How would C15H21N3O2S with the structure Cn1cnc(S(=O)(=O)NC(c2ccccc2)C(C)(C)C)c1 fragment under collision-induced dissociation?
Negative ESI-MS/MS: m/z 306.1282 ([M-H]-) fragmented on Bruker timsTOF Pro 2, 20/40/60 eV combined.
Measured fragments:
s [over 30%]: 306.1284 [C15H20N3O2S-]	145.0076 [C4H5N2O2S-]	81.0452 [C4H5N2-]	249.0577 [C11H11N3O2S-]
Collision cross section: 167.6
